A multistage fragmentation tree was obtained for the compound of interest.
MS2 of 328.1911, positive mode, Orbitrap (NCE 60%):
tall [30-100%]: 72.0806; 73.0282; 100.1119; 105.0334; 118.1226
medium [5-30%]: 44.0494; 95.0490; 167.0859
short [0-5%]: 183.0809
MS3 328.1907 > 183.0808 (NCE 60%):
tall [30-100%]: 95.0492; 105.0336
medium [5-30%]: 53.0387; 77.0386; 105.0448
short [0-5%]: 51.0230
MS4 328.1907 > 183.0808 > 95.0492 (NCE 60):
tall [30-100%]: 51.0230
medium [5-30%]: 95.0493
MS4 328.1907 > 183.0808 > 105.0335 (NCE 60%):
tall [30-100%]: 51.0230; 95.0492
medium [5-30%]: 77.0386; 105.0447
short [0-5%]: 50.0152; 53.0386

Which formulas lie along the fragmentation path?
C20H26NO3+ -(C7H15NO2)-> C13H11O+ -(C6H6)-> C7H5O+
Anyone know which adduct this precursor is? [M+H]+. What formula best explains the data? C20H25NO3. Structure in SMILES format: CCN(CC)CCOC(=O)C(O)(c1ccccc1)c1ccccc1. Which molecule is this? Benactyzine.
